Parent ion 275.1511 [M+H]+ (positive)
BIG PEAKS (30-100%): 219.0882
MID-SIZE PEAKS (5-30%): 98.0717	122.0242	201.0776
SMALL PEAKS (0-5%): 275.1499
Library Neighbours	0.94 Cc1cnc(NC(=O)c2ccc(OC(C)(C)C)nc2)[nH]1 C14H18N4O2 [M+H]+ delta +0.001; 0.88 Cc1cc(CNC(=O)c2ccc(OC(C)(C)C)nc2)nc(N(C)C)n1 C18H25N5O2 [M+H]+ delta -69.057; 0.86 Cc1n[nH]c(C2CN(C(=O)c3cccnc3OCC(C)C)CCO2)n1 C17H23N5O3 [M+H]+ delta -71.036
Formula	C14H18N4O2
Neutral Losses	C4H8 (butene) to 219.0882
Smiles	Cc1cc(NC(=O)c2cccnc2O)n(C(C)(C)C)n1
Name	N-(1-tert-butyl-3-methyl-1H-pyrazol-5-yl)-2-hydroxypyridine-3-carboxamide
Instrument	Bruker timsTOF Pro 2
Collision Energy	20 eV
Ccs	162.1
